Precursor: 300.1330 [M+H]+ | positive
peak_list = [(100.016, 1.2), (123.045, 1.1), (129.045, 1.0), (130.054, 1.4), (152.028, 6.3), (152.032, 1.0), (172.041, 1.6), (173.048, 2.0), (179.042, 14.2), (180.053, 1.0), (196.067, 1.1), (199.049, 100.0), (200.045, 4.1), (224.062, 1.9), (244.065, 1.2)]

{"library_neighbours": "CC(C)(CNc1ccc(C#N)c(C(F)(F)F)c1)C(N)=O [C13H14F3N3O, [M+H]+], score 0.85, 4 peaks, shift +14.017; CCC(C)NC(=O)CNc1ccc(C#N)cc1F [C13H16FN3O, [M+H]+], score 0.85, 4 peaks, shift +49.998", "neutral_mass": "299.1245", "candidate_formulas": "C11H26ClN3S2 (+0.2 ppm), C14H16F3N3O (+3.9 ppm), C13H27Cl2NS (+5.3 ppm), C9H19F2N5O2S (+9.9 ppm); 33 CHNOPSFCl formulas within 10 ppm", "formula": "C14H16F3N3O", "smiles": "CC(C)(C)NC(=O)CNc1ccc(C#N)c(C(F)(F)F)c1", "instrument": "Bruker timsTOF Pro 2", "collision_energy": "40 eV", "ccs": "172.4"}
